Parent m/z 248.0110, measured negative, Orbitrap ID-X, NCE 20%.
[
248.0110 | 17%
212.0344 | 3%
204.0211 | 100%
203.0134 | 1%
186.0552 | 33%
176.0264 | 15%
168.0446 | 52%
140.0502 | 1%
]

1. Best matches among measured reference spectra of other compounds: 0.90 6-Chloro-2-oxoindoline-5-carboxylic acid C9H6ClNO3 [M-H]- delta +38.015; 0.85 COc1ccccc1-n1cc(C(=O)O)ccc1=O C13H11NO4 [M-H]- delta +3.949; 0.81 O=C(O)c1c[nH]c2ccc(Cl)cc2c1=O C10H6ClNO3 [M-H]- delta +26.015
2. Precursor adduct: [M-H]-
3. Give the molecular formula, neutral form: C12H8ClNO3
4. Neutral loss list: CO2 (carbon dioxide) to 204.0211
5. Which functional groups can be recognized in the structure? carboxylic acid, benzene ring, pyridine, aryl chloride
6. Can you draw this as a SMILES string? O=C(O)c1ccc(=O)n(-c2cccc(Cl)c2)c1
7. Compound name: 1-(3-chlorophenyl)-6-oxo-1,6-dihydropyridine-3-carboxylic acid
